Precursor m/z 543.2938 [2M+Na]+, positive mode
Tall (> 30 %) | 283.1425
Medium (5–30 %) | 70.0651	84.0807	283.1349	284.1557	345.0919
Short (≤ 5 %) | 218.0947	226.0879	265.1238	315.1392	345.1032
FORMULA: C15H20N2O2
FRAGMENTS: 283.1425 C15H20N2NaO2+, 84.0807 C5H10N+, 70.0651 C4H8N+
SMILES: CC(C)C(C)(CO)NC(=O)c1ccc2[nH]ccc2c1
INSTRUMENT: Bruker timsTOF Pro 2
COLLISION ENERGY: 60 eV
CCS: 239.8
